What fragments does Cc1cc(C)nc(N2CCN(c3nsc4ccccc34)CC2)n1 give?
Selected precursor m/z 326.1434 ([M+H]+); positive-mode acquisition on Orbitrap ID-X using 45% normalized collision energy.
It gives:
ProductMz & RA & Annotation \\
136.0214 & 2.5 & C7H6NS+ \\
150.1024 & 100.0 & C8H12N3+ \\
176.1182 & 5.4 & C10H14N3+ \\
177.0480 & 49.4 & C9H9N2S+ \\
326.1432 & 4.6 & C17H20N5S+ \\
